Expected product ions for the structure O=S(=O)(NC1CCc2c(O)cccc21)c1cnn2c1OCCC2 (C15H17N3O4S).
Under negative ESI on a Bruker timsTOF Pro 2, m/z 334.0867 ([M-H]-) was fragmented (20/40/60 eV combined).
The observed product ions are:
over 30%: m/z 77.9660,131.0506,202.0294,334.0872
5 to 30%: m/z 93.0469,103.0554,130.0431
up to 5%: m/z 123.0562
